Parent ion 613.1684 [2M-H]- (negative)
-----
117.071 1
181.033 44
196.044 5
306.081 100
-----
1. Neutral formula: C15H17NO4S
2. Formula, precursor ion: C30H33N2O8S2-
3. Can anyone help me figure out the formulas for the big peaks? 306.081 C15H16NO4S-; 196.044 C9H10NO2S-; 181.033 C9H9O2S-
4. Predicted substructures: carboxylic acid, sulfonamide, benzene ring, alkyne
5. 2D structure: O=S(=O)(NC(CCC#C)C(=O)O)c1ccc2c(c1)CCC2
6. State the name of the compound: (2S)-2-(2,3-dihydro-1H-indene-5-sulfonamido)hex-5-ynoic acid
7. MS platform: Bruker timsTOF Pro 2
8. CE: 20/40/60 eV combined
9. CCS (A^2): 232.5
